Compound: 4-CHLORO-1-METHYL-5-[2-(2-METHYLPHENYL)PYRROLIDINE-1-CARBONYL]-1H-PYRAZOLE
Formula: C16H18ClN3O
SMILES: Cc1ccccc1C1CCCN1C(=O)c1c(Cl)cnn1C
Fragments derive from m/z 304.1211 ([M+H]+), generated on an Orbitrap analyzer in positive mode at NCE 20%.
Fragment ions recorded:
mz <- c(143.001, 145.101, 172.027, 212.059, 304.121)
intensity <- c(73, 56, 17, 100, 50)
assignment <- c("C5H4ClN2O+", "C11H13+", "C6H7ClN3O+", "C9H11ClN3O+", "C16H19ClN3O+")
